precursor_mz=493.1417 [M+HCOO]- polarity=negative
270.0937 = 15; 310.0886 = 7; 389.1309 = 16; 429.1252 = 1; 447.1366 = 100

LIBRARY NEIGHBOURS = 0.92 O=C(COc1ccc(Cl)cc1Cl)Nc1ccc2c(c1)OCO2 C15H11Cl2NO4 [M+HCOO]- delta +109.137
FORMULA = C25H21FN2O5
GROUPS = amide; lactam; benzene ring; aryl fluoride
SMILES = O=C(COc1cccc2c1CCN(Cc1ccc(F)cc1)C2=O)Nc1ccc2c(c1)OCO2
INSTRUMENT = Orbitrap ID-X
COLLISION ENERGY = NCE 20%
